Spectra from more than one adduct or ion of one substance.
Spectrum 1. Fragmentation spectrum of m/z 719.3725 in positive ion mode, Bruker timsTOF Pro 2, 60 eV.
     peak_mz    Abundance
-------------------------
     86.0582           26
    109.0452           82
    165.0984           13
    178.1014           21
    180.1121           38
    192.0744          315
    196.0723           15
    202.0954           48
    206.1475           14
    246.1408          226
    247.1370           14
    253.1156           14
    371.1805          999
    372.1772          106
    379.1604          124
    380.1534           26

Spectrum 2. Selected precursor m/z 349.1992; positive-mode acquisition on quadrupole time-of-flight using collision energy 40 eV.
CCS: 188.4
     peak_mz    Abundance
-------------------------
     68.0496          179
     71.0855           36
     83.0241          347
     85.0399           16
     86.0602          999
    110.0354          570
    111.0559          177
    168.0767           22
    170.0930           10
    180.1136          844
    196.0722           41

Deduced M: 348.1916 from 719.3725 as [2M+Na]+, 348.1919 from 349.1992 as [M+H]+.
FORMULA	C16H24N6O3
FRAGMENTS	from the [M+H]+ precursor, 180.1136 C9H14N3O+; 110.0354 C4H4N3O+; 86.0602 C4H8NO+; 83.0241 C3H3N2O+; 68.0496 C4H6N+
SMILES	Cc1noc(C2CC(O)CN2C(=O)Nc2ccn(CCC(C)C)n2)n1
